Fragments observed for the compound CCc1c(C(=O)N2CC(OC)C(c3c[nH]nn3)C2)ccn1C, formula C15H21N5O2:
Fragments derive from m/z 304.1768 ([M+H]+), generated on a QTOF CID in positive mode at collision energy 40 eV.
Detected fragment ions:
136.0762 100 C8H10NO+
108.0811 9 C7H10N+
93.0575 7 C6H7N+
121.0528 7 C5H5N4+
